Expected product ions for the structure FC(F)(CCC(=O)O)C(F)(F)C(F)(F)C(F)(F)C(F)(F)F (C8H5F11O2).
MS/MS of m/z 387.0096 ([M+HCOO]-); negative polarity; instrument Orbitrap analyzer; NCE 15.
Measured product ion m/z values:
{"mass_to_charge": [62.9882, 216.9886, 236.9946, 257.0009, 341.0031], "I": [48, 34, 100, 30, 81], "ion": ["", "", "C7HF8-", "C7H2F9-", "C8H4F11O2-"]}
